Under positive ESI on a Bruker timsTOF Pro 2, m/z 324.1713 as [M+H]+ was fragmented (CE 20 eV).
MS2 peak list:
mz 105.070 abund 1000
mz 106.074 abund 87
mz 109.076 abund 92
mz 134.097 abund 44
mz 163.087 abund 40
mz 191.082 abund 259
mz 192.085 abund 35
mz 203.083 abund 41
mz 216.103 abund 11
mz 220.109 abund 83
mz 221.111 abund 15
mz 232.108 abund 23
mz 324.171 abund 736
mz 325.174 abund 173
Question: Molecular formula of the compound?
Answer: C19H21N3O2
Question: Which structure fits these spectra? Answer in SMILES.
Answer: Cc1ccc(CN2CC(C(=O)Nc3ncccc3C)CC2=O)cc1
Question: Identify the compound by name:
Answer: 1-[(4-methylphenyl)methyl]-N-(3-methylpyridin-2-yl)-5-oxopyrrolidine-3-carboxamide
